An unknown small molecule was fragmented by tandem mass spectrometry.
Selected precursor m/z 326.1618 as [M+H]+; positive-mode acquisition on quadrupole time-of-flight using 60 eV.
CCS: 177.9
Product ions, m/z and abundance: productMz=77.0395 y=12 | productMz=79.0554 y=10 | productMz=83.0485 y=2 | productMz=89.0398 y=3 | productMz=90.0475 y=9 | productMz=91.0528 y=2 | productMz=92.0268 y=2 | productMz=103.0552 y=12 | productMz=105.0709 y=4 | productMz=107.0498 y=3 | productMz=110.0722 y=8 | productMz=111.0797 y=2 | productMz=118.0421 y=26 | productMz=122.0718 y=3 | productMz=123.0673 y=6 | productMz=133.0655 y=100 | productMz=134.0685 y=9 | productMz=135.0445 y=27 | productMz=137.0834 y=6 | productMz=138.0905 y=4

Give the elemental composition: C17H19N5O2
Please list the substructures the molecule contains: methoxy; tertiary amine; benzene ring
Suggested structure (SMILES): C1c2nnc(C)n2CCN1Cc1ncc(-c2ccc(OC)cc2)o1
